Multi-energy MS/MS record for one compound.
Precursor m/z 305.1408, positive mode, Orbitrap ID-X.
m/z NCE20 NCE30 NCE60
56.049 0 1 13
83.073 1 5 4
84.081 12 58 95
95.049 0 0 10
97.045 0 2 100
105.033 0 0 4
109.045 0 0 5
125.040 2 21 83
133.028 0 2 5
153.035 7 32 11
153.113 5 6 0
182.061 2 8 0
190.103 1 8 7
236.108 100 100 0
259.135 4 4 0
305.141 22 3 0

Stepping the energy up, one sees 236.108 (C13H15FNO2+) lose its lead to 97.045 (C6H6F+).
{"adduct": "[M+H]+", "fragments": "236.108 C13H15FNO2+, 153.035 C8H6FO2+, 125.040 C7H6FO+, 97.045 C6H6F+, 84.081 C5H10N+, 56.049 C3H6N+", "formula": "C15H17FN4O2", "smiles": "O=C(O)C(c1ccccc1F)N1CCCC(n2cncn2)C1"}
